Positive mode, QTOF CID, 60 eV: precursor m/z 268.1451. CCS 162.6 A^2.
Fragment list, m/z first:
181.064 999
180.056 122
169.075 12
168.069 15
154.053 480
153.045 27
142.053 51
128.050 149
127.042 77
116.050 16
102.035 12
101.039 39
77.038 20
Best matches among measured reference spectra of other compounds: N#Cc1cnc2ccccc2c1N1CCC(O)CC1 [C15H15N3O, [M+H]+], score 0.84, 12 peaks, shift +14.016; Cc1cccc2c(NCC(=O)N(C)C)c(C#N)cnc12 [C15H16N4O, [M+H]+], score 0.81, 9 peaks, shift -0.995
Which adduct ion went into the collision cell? [M+H]+
Neutral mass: 267.1372
Composition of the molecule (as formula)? C16H17N3O
Proposed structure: COC1CCN(c2c(C#N)cnc3ccccc23)CC1
